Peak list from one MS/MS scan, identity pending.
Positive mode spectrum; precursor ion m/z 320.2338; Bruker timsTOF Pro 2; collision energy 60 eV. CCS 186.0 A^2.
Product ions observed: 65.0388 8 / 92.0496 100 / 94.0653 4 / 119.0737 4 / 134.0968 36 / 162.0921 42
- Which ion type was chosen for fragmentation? [M+H]+
- Monoisotopic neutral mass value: 319.2260
- Which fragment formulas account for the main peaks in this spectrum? 162.0921 C10H12NO+; 134.0968 C9H12N+; 92.0496 C6H6N+
- What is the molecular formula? C18H29N3O2
- What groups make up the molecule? amide; alcohol; tertiary amine; aniline nitrogen; benzene ring; piperidine
- Which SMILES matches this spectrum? c1ccc(C(=O)NCCCN2CCC(O)CC2)cc1NC(C)C
